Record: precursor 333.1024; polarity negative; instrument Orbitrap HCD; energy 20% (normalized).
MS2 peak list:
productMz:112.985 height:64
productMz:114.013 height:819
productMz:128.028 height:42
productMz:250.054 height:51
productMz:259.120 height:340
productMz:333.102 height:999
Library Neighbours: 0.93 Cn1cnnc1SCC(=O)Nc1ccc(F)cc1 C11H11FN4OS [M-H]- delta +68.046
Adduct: [M-H]-
Formula: C15H18N4O3S
Fragments: 250.054 C12H12NO3S-; 128.028 C4H6N3S-; 114.013 C3H4N3S-
Smiles: CC(C)OC(=O)c1cccc(NC(=O)CSc2nncn2C)c1
